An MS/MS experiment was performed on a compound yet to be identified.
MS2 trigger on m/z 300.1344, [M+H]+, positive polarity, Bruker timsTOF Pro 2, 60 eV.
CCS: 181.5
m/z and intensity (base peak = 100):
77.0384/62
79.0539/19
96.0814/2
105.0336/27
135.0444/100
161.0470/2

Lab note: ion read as [M+H]+, so M = 300.1344 - 1.0073 = 299.1271 Da.
Q: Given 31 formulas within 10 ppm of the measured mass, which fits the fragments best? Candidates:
C16H17N3O3 +0.4 ppm, 100%
C9H17N9OS -1.9 ppm, 100%
C12H13N9O +9.4 ppm, 100%
Tied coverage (C16H17N3O3 / C12H13N9O). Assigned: C16H17N3O3 | +0.4 ppm | RDBE 10
Main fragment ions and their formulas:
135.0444 C8H7O2+, loss of C8H11N3O; methylenedioxybenzyl or methoxybenzoyl
105.0336 C7H5O+, loss of C9H13N3O2
79.0539 C6H7+, loss of C10H11N3O3
77.0384 C6H5+, loss of C10H13N3O3; phenyl
Q: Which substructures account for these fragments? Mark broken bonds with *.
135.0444 *Cc1ccc2c(c1)OCO2
Pretty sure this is c1cc2c(cc1Cc1noc(C34CCN(CC3)C4)n1)OCO2 - formula checks out as C16H17N3O3.
